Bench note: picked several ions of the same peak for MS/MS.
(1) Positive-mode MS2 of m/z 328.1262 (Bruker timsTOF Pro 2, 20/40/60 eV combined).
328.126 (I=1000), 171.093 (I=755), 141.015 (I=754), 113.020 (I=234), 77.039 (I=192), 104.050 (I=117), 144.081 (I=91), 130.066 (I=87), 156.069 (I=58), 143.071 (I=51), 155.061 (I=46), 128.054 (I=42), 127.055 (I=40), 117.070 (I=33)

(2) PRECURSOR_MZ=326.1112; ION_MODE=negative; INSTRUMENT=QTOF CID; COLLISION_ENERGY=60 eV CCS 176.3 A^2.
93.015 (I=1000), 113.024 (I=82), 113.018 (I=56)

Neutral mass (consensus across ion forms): 327.1189 from 328.1262 as [M+H]+, 327.1185 from 326.1112 as [M-H]-
{"formula": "C18H15F2N3O", "fragments": "from the [M-H]- precursor, 93.015 C6H2F-", "smiles": "O=C(NCCc1cnn(-c2ccccc2)c1)c1cccc(F)c1F"}
